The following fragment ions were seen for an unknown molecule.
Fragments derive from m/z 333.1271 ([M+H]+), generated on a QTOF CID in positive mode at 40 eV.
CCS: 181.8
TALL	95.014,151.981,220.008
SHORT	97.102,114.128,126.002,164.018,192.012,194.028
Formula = C17H20N2O3S
Smiles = CC1CCC(NC(=O)c2sccc2NC(=O)c2ccoc2)CC1
